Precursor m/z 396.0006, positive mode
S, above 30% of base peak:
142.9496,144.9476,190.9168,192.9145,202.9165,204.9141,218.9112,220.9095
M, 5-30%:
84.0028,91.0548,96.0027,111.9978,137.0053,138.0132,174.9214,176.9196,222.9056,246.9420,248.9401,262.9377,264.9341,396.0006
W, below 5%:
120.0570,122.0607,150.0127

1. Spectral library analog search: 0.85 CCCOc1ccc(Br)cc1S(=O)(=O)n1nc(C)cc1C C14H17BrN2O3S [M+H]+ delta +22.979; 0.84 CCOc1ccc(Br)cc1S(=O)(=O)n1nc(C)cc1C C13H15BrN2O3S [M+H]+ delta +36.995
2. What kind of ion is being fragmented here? [M+H]+
3. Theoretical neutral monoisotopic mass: 394.9939
4. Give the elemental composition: C15H14BrN3O3S
5. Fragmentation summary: 246.9420 C8H8BrO2S+; 218.9112 C6H4BrO2S+; 202.9165 C6H4BrOS+; 190.9168 C5H4BrOS+; 174.9214 C5H4BrS+; 142.9496 C5H4Br+; 138.0132 C5H4N3S+; 137.0053 C7H5OS+
6. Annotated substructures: benzene ring, aryl bromide
7. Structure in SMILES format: c1c(C)ccc2c1nnn2S(=O)(=O)c1cc(Br)ccc1OCC
8. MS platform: Bruker timsTOF Pro 2
9. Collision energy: stepped 20/40/60 eV
10. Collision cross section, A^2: 177.0
